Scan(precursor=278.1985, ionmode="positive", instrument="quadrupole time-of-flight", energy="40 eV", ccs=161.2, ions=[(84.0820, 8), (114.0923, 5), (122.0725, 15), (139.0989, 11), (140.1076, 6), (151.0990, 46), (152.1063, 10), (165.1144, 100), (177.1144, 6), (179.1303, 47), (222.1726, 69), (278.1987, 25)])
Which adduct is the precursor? [M+H]+. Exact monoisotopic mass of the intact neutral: 277.1903. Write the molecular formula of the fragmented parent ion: C14H24N5O+. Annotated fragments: 222.1726 C11H20N5+, 179.1303 C9H15N4+, 165.1144 C8H13N4+. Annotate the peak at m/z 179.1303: C9H15N4+. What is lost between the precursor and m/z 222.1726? C3H4O. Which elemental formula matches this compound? C14H23N5O. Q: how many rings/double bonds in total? 6. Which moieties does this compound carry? amide, aniline nitrogen, pyrimidine. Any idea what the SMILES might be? CCC(=O)N1CCCN(c2ccnc(N(C)C)n2)CC1.
